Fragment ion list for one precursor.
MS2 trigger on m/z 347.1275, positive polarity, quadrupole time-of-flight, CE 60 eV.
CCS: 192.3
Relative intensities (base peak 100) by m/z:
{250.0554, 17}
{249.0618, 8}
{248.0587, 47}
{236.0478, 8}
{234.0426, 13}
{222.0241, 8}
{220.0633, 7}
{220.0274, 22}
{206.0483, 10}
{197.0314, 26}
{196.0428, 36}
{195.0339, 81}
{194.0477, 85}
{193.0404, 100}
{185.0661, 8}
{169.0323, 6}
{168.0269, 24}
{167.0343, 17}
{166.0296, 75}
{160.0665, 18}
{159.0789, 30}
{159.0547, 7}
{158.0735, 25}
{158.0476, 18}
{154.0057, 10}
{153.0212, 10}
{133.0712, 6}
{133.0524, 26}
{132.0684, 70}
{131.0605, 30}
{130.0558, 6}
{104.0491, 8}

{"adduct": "[M+H]+", "formula": "C17H19ClN4O2", "smiles": "CC1CC1C(=O)NCCC(=O)Nc1ccc(-n2ccnc2)c(Cl)c1"}
